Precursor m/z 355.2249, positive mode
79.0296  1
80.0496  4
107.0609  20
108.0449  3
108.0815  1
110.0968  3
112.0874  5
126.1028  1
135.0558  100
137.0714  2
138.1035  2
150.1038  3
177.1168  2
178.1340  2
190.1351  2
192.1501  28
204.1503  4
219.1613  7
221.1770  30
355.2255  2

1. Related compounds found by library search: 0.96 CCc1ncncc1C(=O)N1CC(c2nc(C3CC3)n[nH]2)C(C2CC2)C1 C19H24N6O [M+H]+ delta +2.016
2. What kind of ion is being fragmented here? [M+H]+
3. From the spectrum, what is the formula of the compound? C19H26N6O
4. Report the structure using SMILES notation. CCc1ncncc1C(=O)N1CC(c2nc(C(C)C)n[nH]2)C(C2CC2)C1
5. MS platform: Bruker timsTOF Pro 2
6. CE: 40 eV
7. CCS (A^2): 187.2
